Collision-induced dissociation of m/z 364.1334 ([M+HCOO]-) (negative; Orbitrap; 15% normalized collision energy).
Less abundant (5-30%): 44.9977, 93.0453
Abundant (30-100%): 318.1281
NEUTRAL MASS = 319.1354
CANDIDATE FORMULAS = C16H21N3O2S (-0.8 ppm), C10H24Cl2FN5O (+3.1 ppm), C11H21F4N3OS (+3.3 ppm), C11H24F3N3S2 (-3.7 ppm), C9H18FN9OS (+4.0 ppm); 22 CHNOPSFCl formulas within 5 ppm
FORMULA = C16H21N3O2S
SMILES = c1nc2c([nH]1)CN(S(=O)(=O)c1c(C)c(C)cc(C)c1C)CC2
NAME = 5-(2,3,5,6-TETRAMETHYLBENZENESULFONYL)-1H,4H,5H,6H,7H-IMIDAZO[4,5-C]PYRIDINE
